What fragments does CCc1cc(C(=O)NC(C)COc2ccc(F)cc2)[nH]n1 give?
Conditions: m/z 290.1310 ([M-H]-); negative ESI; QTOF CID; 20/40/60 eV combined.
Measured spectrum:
≤ 5 % | 120.0545 178.0996 178.1037
5–30 % | 91.0180 [C6H3O-]
> 30 % | 111.0245
Ion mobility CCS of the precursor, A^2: 195.6
